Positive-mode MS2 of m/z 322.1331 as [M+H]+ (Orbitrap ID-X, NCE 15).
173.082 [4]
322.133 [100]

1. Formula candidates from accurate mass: C14H19N5O2S (-0.4 ppm), C14H25ClNO3P (-0.7 ppm), C15H25Cl2NO2 (-1.3 ppm); 23 CHNOPSFCl formulas within 5 ppm
2. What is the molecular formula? C14H19N5O2S
3. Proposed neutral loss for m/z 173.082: C5H11NO2S
4. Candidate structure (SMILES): CN(CC1CN(c2ccc3nccn3n2)C1)S(=O)(=O)C1CC1
5. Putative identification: N-[(1-{imidazo[1,2-b]pyridazin-6-yl}azetidin-3-yl)methyl]-N-methylcyclopropanesulfonamide
